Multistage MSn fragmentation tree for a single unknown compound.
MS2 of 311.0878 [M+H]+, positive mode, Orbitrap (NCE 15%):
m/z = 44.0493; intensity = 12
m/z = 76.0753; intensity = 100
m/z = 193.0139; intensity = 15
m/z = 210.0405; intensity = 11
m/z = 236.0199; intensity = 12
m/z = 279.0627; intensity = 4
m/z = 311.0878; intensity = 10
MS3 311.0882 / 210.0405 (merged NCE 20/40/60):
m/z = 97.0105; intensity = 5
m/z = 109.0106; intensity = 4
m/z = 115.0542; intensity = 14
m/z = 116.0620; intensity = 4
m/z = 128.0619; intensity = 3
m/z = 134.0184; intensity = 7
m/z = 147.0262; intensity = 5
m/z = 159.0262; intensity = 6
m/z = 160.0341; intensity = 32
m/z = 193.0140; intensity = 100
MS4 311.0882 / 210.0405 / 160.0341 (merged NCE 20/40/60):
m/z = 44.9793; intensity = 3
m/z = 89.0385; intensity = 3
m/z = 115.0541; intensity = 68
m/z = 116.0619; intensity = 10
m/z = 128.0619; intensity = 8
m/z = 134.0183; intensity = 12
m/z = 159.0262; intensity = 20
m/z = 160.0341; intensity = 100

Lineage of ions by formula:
C14H19N2O2S2+, minus C4H7NO2 gives C10H12NS2+
formula: C14H18N2O2S2
smiles: COCCNC(=O)NCCc1ccc(-c2cccs2)s1
